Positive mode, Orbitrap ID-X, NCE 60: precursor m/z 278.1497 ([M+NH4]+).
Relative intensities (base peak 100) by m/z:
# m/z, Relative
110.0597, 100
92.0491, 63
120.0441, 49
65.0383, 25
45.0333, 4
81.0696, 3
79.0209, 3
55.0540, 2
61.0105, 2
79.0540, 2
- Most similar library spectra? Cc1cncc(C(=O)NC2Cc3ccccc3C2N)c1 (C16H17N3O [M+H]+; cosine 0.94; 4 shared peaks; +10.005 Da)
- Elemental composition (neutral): C14H16N2O3
- Formula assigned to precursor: C14H20N3O3+
- What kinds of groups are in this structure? amide; lactam; benzene ring
- Structure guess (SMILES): CN1Cc2c(NC(=O)C3(C)COC3)cccc2C1=O
